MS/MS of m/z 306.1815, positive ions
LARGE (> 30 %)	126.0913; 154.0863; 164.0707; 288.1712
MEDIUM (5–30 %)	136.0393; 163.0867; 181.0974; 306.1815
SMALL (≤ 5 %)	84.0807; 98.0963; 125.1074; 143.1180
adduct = [M+H]+
neutral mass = 305.1739
formula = C16H23N3O3
neutral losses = H2O (water) to 288.1712
smiles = CCOc1cccc(CC(=O)NC2CCC(=O)NC2(C)C)n1
instrument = Orbitrap ID-X
collision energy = 30% (normalized)
